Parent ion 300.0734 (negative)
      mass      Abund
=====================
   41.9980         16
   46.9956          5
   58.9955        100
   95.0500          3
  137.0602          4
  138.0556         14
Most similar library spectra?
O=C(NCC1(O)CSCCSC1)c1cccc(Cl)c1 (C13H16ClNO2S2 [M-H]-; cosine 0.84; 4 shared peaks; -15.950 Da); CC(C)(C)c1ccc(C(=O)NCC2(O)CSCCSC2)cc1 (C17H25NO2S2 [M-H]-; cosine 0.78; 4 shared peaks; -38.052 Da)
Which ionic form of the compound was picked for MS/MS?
[M-H]-
Formula:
C13H19NO3S2
Top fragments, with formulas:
138.0556 C7H8NO2-, 58.9955 C2H3S-, 41.9980 CNO-
Fingerprint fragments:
41.9980 = cyanate
Deduced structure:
Cc1cc(C(=O)NCC2(O)CSCCSC2)c(C)o1
MS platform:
Orbitrap ID-X
CE:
NCE 60
